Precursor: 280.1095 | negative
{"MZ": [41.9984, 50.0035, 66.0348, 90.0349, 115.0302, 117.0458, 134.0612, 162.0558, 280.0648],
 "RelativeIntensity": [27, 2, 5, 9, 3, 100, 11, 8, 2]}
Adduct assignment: [M-H]-. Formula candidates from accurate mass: C16H15N3O2 (+1.2 ppm), C8H16F5N3O2 (+1.8 ppm), C13H16FN3O3 (-2.8 ppm), C8H19N5O4S (+3.6 ppm); 12 CHNOPSFCl formulas within 5 ppm. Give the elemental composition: C16H15N3O2. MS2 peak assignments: 162.0558 C9H8NO2-, 134.0612 C8H8NO-, 117.0458 C7H5N2-, 90.0349 C6H4N-, 41.9984 CNO-. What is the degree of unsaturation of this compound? 11. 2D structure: c1cc(C#N)ccc1NC(=O)NCC(O)c1ccccc1. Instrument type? Orbitrap ID-X, MSn scans merged into one pseudo-MS2. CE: NCE 15/20/40/60 merged.
